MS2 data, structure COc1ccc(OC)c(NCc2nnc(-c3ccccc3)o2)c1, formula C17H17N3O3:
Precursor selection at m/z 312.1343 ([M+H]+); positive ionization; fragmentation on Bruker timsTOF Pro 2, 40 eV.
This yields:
121.0526 = 134
136.0761 = 183
138.0555 = 277
147.0558 = 139
150.0554 = 459
151.0632 = 999
166.0868 = 536
